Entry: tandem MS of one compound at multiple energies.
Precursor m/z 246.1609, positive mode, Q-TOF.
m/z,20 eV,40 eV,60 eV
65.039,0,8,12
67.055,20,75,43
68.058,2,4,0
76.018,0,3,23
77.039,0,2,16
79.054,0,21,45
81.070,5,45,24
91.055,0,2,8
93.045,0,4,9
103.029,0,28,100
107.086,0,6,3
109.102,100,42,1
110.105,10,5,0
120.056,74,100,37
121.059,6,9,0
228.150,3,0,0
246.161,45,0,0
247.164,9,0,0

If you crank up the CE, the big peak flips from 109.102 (C8H13+) to 103.029 (C6H3N2+).
Adduct	[M+H]+
Fragments	120.056 C6H6N3+; 109.102 C8H13+; 103.029 C6H3N2+; 81.070 C6H9+; 79.054 C6H7+; 77.039 C6H5+; 76.018 C5H2N+; 67.055 C5H7+
Formula	C14H19N3O
Smiles	N#Cc1ccc(NC2CCCCC2CCO)nc1
